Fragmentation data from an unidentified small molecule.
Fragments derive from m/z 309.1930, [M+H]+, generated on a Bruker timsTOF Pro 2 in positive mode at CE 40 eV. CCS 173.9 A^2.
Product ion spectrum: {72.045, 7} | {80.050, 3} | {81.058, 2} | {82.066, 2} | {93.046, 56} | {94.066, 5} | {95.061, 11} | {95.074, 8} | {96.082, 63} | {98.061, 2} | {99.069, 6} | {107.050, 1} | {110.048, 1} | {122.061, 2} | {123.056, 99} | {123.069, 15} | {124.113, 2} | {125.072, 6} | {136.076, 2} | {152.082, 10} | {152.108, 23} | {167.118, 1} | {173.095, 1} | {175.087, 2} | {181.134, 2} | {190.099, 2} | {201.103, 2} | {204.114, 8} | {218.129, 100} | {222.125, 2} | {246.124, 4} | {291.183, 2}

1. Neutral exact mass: 308.1848
2. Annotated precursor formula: C15H25N4O3+
3. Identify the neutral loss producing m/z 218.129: C3H9NO2
4. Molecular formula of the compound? C15H24N4O3
5. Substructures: amide; alcohol; methoxy; tertiary amine; piperidine
6. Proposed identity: 2-{3-hydroxy-1-[(3-methoxypyrazin-2-yl)methyl]piperidin-3-yl}-N,N-dimethylacetamide
7. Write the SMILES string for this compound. COc1nccnc1CN1CCCC(O)(CC(=O)N(C)C)C1
